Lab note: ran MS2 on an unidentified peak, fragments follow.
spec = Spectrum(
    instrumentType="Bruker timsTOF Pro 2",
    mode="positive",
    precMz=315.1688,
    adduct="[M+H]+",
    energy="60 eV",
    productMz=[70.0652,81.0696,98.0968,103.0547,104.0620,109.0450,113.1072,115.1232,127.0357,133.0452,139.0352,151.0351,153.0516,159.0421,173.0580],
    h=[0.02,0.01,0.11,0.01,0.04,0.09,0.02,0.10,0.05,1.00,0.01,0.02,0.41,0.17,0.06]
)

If [M+H]+ is correct, the neutral compound is 315.1688 - 1.0073 = 314.1615 Da.
Considering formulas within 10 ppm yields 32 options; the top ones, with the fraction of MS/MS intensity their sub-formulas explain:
C11H19FN8O2 +0.1 ppm, 66%
C16H21F3N2O +2.9 ppm, 100%
C16H24F2N2S -4.1 ppm, 89%
C19H20F2N2 +6.6 ppm, 89%
m/z 159.0421 fits C16H21F3N2O (as C8H6F3+) and rules out C19H20F2N2.
Fragment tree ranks C16H21F3N2O first (+2.9 ppm, RDBE 6).
Which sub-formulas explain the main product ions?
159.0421 C8H6F3+, loss of C8H16N2O
153.0516 C9H7F2+, loss of C7H15FN2O
133.0452 C9H6F+, loss of C7H16F2N2O
115.1232 C6H15N2+, loss of C10H7F3O
98.0968 C6H12N+, loss of C10H10F3NO
Fragment-to-structure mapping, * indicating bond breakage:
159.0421 *Cc1ccc(C(F)(F)F)cc1
115.1232 *N1CC(C)NC(C)C1
98.0968 *CC(C)NC(C)C*
The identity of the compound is CC1CN(C(=O)CCc2ccc(C(F)(F)F)cc2)CC(C)N1, formula C16H21F3N2O.
